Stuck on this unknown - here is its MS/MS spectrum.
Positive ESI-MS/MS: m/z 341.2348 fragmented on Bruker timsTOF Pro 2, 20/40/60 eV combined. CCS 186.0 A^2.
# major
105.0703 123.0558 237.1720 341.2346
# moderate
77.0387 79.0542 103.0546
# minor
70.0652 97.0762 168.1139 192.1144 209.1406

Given [M+H]+, one obtains M = 341.2348 - 1.0073 = 340.2275 Da.
Formula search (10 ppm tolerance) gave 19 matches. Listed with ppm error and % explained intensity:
C17H29FN4O2 +0.2 ppm, 100%
C18H33N2O2P -1.3 ppm, 71%
C20H28N4O +3.6 ppm, 100%
C17H32N4OS -6.3 ppm, 100%
Result: C20H28N4O (+3.6 ppm, RDBE 9). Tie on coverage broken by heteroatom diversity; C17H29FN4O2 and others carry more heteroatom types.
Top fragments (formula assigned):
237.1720 C12H21N4O+, loss of C8H8
209.1406 C10H17N4O+, loss of C10H12
192.1144 C10H14N3O+, loss of C10H15N
168.1139 C8H14N3O+, loss of C12H15N
123.0558 C6H7N2O+, loss of C14H22N2
105.0703 C8H9+, loss of C12H20N4O
103.0546 C8H7+, loss of C12H22N4O
79.0542 C6H7+, loss of C14H22N4O
77.0387 C6H5+, loss of C14H24N4O; phenyl
Compound: CCN(C(=O)c1cc(C)nn1C)C1CCN(C(C)c2ccccc2)C1; Formula: C20H28N4O
